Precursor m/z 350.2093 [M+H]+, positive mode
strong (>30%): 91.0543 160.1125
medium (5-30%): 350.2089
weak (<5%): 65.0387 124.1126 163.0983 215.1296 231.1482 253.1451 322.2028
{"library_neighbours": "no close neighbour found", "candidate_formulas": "C16H32NO5P (+0.6 ppm), C21H26F3N (+0.8 ppm), C19H23N7 (+1.5 ppm); 30 CHNOPSFCl formulas within 10 ppm", "formula": "C19H23N7", "diagnostic_ions": "91.0543 = benzyl/tropylium", "smiles": "c1ccc(CN2CCCC2C2CCCN2c2ccc3nnnn3n2)cc1", "instrument": "Bruker timsTOF Pro 2", "collision_energy": "20/40/60 eV combined", "ccs": "178.5"}
